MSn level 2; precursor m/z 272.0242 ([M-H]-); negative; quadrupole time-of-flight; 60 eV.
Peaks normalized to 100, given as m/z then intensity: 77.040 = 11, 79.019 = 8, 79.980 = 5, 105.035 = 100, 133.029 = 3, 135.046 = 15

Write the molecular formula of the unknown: C10H11NO6S. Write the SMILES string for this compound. Cc1cc2c(cc1S(=O)(=O)NCC(=O)O)OCO2.
